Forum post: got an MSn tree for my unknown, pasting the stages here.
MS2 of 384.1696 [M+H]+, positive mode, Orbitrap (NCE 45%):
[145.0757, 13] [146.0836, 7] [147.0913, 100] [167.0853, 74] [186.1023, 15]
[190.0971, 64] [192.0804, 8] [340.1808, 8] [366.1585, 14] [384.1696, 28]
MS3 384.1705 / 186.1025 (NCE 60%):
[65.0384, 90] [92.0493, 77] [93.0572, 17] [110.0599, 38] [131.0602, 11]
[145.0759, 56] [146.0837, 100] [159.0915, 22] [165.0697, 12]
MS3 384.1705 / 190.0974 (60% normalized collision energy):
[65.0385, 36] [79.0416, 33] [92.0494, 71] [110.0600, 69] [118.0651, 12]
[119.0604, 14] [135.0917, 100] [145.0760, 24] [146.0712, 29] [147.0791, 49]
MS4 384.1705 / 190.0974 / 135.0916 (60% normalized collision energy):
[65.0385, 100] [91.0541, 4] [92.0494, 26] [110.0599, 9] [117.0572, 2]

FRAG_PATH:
C24H22N3O2+, minus C13H10O2 gives C11H12N3+
C24H22N3O2+, minus C14H10O gives C10H12N3O+, minus C2HNO gives C8H11N2+
Question: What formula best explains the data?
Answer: C24H21N3O2
Question: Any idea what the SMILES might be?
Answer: c1(C)cccc2nc(C)c(NC(=O)Cc3ccc(-c4ccccc4)cc3)c(=O)n12
